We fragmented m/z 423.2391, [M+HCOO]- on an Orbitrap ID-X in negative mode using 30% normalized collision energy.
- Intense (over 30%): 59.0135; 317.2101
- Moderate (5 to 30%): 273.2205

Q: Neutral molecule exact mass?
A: 378.2406
Q: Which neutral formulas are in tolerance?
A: C22H34O5 (+0.7 ppm), C15H34N6O3S (-1.1 ppm), C23H38S2 (-1.6 ppm); 17 CHNOPSFCl formulas within 5 ppm
Q: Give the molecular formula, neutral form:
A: C22H34O5
Q: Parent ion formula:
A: C23H35O7-
Q: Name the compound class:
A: Diterpenoids
Q: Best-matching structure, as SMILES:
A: CC(=O)OC1C(=O)C(C)=C(CCC(C)CC(=O)O)C2(C)CCCC(C)(C)C12
